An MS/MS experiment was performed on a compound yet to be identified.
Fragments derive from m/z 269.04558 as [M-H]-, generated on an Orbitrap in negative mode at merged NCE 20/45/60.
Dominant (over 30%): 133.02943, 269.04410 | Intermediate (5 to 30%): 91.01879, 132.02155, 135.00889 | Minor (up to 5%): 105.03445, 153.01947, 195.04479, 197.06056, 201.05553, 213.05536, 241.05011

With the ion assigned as [M-H]-, the free molecule has mass 269.04558 + 1.0073 = 270.0529.
20 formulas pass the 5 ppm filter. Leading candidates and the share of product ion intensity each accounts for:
C15H10O5 +0.1 ppm, 100%
C8H10N6O3S -2.4 ppm, 90%
C10H11ClN4O3 +3.3 ppm, 92%
C9H11N4O4P +3.9 ppm, 90%
C12H11FO6 -4.1 ppm, 90%
Formula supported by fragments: C15H10O5, +0.1 ppm, RDBE 11.
Main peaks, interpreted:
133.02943 C8H5O2-, loss of C7H4O3
132.02155 C8H4O2-, loss of C7H5O3
91.01879 C6H3O-, loss of C9H6O4
Natural-product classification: Shikimates and Phenylpropanoids / Flavonoids
Family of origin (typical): Fabaceae
So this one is 7,3',4'-Trihydroxyflavone, C15H10O5, with SMILES c1c(O)ccc2c(=O)cc(-c3ccc(O)c(O)c3)oc12.
